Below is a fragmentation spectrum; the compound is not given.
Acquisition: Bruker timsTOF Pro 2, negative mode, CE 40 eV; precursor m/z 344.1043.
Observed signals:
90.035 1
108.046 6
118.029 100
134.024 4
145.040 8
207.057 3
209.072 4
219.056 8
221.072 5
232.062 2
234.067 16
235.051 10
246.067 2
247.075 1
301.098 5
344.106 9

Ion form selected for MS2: [M-H]-. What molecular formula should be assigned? C20H15N3O3. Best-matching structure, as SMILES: N#Cc1ccc(Oc2cccc(NC(=O)c3ncoc3C3CC3)c2)cc1. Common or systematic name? N-[3-(4-cyanophenoxy)phenyl]-5-cyclopropyl-1,3-oxazole-4-carboxamide.
